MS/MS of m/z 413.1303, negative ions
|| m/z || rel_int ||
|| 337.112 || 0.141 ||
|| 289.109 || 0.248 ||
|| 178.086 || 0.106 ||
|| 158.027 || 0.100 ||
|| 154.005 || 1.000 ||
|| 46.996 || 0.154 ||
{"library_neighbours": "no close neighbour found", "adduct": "[M-H]-", "neutral_mass": "414.1380", "formula": "C19H27ClN2O4S", "fragments": "46.996 CH3S-", "smiles": "COC(=O)C(CCSC)NC(=O)C(CC(C)C)NC(=O)c1ccc(Cl)cc1", "instrument": "Orbitrap ID-X", "collision_energy": "30% (normalized)"}
